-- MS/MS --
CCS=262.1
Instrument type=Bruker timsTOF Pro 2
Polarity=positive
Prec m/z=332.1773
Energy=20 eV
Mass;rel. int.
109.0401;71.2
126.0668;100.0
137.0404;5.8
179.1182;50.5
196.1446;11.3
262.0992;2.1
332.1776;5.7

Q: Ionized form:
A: [M+H]+
Q: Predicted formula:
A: C18H22FN3O2
Q: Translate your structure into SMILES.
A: c1ccc2c(c1F)C(NC(=O)c1cc(C)n(C(CC)CC)n1)CO2
